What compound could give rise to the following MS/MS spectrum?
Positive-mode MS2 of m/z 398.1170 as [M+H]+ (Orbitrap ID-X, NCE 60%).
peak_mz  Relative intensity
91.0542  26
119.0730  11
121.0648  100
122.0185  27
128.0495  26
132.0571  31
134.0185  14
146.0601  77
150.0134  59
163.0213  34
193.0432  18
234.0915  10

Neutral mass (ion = [M+H]+): 398.1170 - 1.0073 = 397.1097 Da.
Searched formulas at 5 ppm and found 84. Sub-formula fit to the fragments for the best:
C11H21FN7O4PS 0.0 ppm, 100%
C20H19N3O4S +0.2 ppm, 100%
C10H17F2N9O4S +1.2 ppm, 100%
C13H19N9O2S2 -1.5 ppm, 100%
C15H20ClN7O2S +2.4 ppm, 100%
Fragment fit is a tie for C20H19N3O4S and C13H19N9O2S2. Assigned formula C20H19N3O4S (+0.2 ppm, RDBE 13).
MS2 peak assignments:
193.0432 C9H9N2OS+, loss of C11H11NO3
146.0601 C9H8NO+, loss of C11H12N2O3S
132.0571 C9H8O+, loss of C11H12N3O3S
128.0495 C9H6N+, loss of C11H14N2O4S
121.0648 C8H9O+, loss of C12H11N3O3S
119.0730 C8H9N+, loss of C12H11N2O4S
91.0542 C7H7+, loss of C13H13N3O4S; benzyl/tropylium
Here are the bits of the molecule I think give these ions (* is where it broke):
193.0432 *c1snnc1-c1ccc(OC)cc1
132.0571 *C(=O)C(*)Cc1ccccc1
119.0730 *NC(*)Cc1ccccc1
91.0542 *Cc1ccccc1
These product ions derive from COC(=O)C(Cc1ccccc1)NC(=O)c1snnc1-c1ccc(OC)cc1, molecular formula C20H19N3O4S.
